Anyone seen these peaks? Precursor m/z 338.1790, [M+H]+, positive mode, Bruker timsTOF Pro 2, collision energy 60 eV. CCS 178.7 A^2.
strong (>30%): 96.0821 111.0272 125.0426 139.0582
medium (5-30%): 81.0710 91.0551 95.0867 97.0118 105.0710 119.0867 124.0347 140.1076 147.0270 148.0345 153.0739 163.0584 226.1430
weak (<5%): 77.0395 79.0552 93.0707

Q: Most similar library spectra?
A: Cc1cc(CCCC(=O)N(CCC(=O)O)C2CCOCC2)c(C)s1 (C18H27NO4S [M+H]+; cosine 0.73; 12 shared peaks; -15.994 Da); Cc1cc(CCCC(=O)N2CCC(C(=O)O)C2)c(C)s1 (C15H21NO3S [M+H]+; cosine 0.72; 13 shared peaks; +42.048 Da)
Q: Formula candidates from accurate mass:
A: C18H27NO3S (+1.7 ppm), C16H29F2NS2 (+2.3 ppm), C15H26ClF2N3O (-4.5 ppm), C11H24FN7O2S (+6.2 ppm), C15H29Cl2N3O (+8.8 ppm); 31 CHNOPSFCl formulas within 10 ppm
Q: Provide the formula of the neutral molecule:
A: C18H27NO3S
Q: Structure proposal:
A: Cc1cc(CCCC(=O)N2CCCC(CCC(=O)O)C2)c(C)s1
